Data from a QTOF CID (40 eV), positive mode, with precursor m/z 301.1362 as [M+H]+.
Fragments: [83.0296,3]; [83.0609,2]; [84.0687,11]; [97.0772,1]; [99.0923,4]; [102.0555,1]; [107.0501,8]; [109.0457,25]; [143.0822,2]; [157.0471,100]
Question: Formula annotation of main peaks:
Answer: 157.0471 C8H7F2O+; 99.0923 C5H11N2+; 84.0687 C4H8N2+
Question: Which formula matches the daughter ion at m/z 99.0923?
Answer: C5H11N2+
Question: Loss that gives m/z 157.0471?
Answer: C6H12N2O2
Question: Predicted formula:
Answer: C14H18F2N2O3
Question: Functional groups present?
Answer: carboxylic acid; tertiary amine; benzene ring; piperazine
Question: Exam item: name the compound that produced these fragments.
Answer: 2-(4-{[3-(difluoromethoxy)phenyl]methyl}piperazin-1-yl)acetic acid
Question: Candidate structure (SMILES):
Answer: O=C(O)CN1CCN(Cc2cccc(OC(F)F)c2)CC1
